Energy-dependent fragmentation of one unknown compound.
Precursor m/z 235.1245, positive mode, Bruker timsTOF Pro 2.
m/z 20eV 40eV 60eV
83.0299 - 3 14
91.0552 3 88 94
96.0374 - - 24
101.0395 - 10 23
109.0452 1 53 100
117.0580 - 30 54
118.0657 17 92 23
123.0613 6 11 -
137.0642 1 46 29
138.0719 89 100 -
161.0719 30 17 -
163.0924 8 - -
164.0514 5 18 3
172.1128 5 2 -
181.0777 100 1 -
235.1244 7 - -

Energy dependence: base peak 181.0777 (C9H10FN2O+) at low CE -> 109.0452 (C7H6F+) at high CE.
1. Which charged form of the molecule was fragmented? [M+H-CH3OH]+
2. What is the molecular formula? C14H19FN2O2
3. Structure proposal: COCc1cc(CNC(=O)NCC2CC2)ccc1F
4. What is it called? 3-(cyclopropylmethyl)-1-{[4-fluoro-3-(methoxymethyl)phenyl]methyl}urea
